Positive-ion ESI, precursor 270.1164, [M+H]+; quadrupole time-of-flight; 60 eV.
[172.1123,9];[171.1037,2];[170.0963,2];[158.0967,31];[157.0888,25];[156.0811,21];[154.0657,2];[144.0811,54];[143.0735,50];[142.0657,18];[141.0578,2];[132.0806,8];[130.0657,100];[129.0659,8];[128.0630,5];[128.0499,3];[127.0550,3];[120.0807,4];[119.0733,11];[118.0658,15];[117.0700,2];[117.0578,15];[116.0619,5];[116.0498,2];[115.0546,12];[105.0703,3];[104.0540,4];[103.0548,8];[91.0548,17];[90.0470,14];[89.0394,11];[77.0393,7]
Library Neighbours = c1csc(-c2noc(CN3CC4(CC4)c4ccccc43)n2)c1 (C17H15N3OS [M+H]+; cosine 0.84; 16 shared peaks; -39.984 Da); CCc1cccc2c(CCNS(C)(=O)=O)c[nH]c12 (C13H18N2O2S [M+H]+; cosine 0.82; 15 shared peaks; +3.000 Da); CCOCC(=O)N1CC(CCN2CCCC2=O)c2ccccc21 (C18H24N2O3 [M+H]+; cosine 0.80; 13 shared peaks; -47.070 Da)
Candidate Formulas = C13H17ClFN3 (-1.4 ppm), C13H19NO3S (+2.1 ppm), C11H21F2NS2 (+2.9 ppm), C8H14F3N5O2 (-3.1 ppm), C9H19NO8 (-7.2 ppm); 15 CHNOPSFCl formulas within 10 ppm
Formula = C13H19NO3S
Fragments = 158.0967 C11H12N+, 144.0811 C10H10N+, 143.0735 C10H9N+
Smiles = c1cc(C)c(S(C)(=O)=O)cc1NCC1(C)COC1
Name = 3-methanesulfonyl-4-methyl-N-[(3-methyloxetan-3-yl)methyl]aniline
